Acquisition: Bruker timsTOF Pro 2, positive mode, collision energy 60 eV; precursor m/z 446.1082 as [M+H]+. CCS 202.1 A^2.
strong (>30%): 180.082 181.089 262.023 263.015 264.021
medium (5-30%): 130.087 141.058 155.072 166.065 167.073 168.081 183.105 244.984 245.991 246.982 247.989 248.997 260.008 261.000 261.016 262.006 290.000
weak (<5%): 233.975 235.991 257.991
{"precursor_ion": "C21H25BrN3O3+", "formula": "C21H24BrN3O3", "rdbe": "11", "groups": "amide, methoxy, benzene ring, pyridine, piperazine, aryl bromide", "smiles": "O=C(COC)N1CCN(C(=O)c2c(C)c(C3CC3)nc3ccc(Br)cc23)CC1"}
